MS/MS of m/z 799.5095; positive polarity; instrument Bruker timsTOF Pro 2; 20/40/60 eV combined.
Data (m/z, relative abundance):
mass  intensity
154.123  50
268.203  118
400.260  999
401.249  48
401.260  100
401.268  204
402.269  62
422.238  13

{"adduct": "[2M+H]+", "formula": "C23H33N3O3", "fragments": "400.260 C23H34N3O3+; 268.203 C14H26N3O2+; 154.123 C9H16NO+", "smiles": "Cc1cccc(CC(=O)N2CCN(C3CCCN(C4CCOCC4)C3=O)CC2)c1"}
